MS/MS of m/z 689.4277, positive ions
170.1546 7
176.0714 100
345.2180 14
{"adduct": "[2M+H]+", "formula": "C20H28N2O3", "fragments": "345.2180 C20H29N2O3+; 176.0714 C10H10NO2+; 170.1546 C10H20NO+", "rdbe": "8", "smiles": "C1CC(CC(=O)NC(C)c2ccc3c(c2)NC(=O)CO3)CCC1(C)C", "instrument": "Bruker timsTOF Pro 2", "collision_energy": "40 eV", "ccs": "267.2"}
